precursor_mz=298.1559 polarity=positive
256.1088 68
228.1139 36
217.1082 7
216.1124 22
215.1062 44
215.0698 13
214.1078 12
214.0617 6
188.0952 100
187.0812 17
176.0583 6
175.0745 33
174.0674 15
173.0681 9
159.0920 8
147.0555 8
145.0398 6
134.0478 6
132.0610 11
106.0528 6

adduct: [M+H]+
formula: C17H19N3O2
fragments: 256.1088 C14H14N3O2+, 228.1139 C13H14N3O+, 216.1124 C12H14N3O+, 215.0698 C11H9N3O2+, 214.0617 C11H8N3O2+, 188.0952 C11H12N2O+, 174.0674 C9H8N3O+, 159.0920 C10H11N2+
groups: amide, benzene ring, pyrimidine
name: N-{11-oxo-6H,7H,8H,9H,11H-pyrido[2,1-b]quinazolin-2-yl}pent-4-enamide
smiles: C=CCCC(=O)Nc1ccc2nc3n(c(=O)c2c1)CCCC3
instrument: Bruker timsTOF Pro 2
collision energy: 60 eV
ccs: 176.6
